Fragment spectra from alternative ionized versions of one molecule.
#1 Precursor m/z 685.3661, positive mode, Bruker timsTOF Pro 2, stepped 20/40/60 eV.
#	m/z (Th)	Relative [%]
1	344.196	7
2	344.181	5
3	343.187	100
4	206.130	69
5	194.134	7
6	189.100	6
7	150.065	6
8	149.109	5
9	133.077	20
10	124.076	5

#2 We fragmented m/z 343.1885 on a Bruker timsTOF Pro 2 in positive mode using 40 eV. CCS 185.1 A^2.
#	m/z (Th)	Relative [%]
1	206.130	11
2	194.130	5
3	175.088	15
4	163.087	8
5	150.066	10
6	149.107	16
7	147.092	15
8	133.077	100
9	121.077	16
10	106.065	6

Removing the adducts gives 342.1794 from 685.3661 as [2M+H]+; 342.1812 from 343.1885 as [M+H]+.
1. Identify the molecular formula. C17H22N6O2
2. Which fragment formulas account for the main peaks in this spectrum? from the [2M+H]+ precursor, 343.187 C17H23N6O2+, 206.130 C11H16N3O+, 150.065 C7H8N3O+, 149.109 C9H13N2+, 133.077 C8H9N2+
3. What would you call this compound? 6-methyl-N-{[(2S,3R)-1-methyl-2-(1-methyl-1H-pyrazol-4-yl)-6-oxopiperidin-3-yl]methyl}pyridazine-4-carboxamide
4. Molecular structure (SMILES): Cc1cc(C(=O)NCC2CCC(=O)N(C)C2c2cnn(C)c2)cnn1
